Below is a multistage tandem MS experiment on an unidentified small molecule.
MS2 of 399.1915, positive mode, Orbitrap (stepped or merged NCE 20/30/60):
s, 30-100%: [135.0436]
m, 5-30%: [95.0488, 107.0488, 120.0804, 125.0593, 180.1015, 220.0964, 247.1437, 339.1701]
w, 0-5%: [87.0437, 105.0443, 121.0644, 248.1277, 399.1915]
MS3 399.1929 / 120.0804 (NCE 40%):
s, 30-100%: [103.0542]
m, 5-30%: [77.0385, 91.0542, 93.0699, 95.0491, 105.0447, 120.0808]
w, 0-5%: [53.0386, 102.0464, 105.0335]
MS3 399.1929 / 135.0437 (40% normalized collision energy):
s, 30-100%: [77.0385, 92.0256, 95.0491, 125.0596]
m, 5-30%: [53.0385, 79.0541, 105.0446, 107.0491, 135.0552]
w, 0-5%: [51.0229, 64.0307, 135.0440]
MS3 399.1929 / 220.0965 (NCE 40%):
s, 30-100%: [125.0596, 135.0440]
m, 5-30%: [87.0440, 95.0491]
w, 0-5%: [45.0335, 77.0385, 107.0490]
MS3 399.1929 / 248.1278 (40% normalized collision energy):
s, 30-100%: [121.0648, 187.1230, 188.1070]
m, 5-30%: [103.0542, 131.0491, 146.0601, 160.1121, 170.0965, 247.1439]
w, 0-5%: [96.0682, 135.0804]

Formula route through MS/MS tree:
C22H27N2O5+, minus C14H17NO5 gives C8H10N+
C22H27N2O5+, minus C14H20N2O3 gives C8H7O2+
C22H27N2O5+, minus C10H13NO2 gives C12H14NO3+
C22H27N2O5+, minus C8H9NO2 gives C14H18NO3+
{"adduct": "[M+H]+", "formula": "C22H26N2O5", "smiles": "COC(=O)C(Cc1ccccc1)NC(=O)CCCNC(=O)c1cccc(OC)c1"}
